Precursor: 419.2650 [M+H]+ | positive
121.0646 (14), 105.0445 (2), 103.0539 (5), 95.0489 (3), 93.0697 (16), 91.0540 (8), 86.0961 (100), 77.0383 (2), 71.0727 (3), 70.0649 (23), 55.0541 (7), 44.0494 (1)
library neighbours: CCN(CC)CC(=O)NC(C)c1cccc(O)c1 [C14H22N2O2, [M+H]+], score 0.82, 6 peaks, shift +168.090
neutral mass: 418.2580
formula: C22H34N4O4
fragments: 121.0646 C8H9O+; 93.0697 C7H9+; 91.0540 C7H7+; 86.0961 C5H12N+; 70.0649 C4H8N+
class: Amino acids, peptides, and analogues
smiles: CC=CC=CC=CC(=O)N(C)C(C(=O)NC(C)C(=O)N1CCCC1C(N)=O)C(C)C
instrument: Orbitrap ID-X
collision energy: NCE 60
